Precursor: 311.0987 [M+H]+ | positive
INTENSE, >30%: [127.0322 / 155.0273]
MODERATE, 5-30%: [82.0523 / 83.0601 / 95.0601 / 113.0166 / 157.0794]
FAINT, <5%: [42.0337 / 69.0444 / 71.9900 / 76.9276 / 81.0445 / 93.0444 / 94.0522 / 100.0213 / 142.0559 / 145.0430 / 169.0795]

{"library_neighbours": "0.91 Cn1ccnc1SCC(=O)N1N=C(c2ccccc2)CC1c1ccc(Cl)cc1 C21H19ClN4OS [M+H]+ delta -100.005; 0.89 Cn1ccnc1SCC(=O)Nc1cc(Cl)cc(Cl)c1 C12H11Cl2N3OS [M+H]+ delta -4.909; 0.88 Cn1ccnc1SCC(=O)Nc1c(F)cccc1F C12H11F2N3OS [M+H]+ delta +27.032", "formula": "C13H18N4OS2", "name": "N-(4-tert-butyl-1,3-thiazol-2-yl)-2-[(1-methyl-1H-imidazol-2-yl)sulfanyl]acetamide", "smiles": "Cn1ccnc1SCC(=O)Nc1nc(C(C)(C)C)cs1", "instrument": "Orbitrap ID-X", "collision_energy": "60% (normalized)"}
